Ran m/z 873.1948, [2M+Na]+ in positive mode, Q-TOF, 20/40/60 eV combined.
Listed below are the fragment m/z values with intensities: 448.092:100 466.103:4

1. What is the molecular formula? C19H18F3N3O3S
